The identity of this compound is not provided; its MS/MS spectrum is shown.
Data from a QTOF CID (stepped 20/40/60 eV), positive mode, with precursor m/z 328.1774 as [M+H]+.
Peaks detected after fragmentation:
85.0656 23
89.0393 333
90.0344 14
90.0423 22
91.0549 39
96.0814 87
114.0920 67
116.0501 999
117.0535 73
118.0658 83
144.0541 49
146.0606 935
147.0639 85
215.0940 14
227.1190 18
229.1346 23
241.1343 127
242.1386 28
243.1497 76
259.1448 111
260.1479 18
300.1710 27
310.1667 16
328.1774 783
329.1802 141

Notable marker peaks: 91.0549 = benzyl/tropylium. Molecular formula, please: C17H21N5O2. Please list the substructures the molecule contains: alcohol, methoxy, tertiary amine, nitrile, benzene ring, piperidine. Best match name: 3-({3-hydroxy-3-[(1H-1,2,3-triazol-1-yl)methyl]piperidin-1-yl}methyl)-4-methoxybenzonitrile. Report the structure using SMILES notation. COc1ccc(C#N)cc1CN1CCCC(O)(Cn2ccnn2)C1.
